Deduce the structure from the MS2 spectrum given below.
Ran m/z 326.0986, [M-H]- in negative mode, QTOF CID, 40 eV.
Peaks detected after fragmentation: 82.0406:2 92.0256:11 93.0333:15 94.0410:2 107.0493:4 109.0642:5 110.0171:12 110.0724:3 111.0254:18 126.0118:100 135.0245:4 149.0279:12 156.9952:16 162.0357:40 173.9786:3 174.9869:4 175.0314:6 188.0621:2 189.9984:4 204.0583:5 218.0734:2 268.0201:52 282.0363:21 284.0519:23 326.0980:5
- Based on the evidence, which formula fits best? C14H18FN3O3S
- Candidate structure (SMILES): CCn1nccc1NS(=O)(=O)c1cc(F)ccc1OC(C)C
